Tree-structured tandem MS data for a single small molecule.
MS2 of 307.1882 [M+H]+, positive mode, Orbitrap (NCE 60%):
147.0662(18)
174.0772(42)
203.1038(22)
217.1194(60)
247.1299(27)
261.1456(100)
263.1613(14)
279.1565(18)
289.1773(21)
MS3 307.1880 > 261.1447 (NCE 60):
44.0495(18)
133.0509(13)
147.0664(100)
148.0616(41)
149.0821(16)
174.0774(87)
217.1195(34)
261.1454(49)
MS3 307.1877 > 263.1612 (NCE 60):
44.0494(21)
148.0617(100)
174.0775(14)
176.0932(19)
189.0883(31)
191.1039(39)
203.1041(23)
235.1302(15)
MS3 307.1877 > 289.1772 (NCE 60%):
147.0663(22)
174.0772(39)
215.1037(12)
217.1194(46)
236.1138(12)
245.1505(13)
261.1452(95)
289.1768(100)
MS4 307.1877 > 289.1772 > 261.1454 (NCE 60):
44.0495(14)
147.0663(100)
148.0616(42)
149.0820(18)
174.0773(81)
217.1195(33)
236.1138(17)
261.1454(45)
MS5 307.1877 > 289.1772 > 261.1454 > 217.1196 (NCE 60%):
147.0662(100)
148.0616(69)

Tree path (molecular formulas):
C14H23N6O2+ -(C2H6O)-> C12H17N6O+
C14H23N6O2+ -(C2H4O)-> C12H19N6O+
C14H23N6O2+ -(H2O)-> C14H21N6O+ -(C2H4)-> C12H17N6O+ -(C2H4O)-> C10H13N6+
FORMULA: C14H22N6O2
SMILES: CCN(CCO)c1nc(N2CCOCC2)c2cnn(C)c2n1
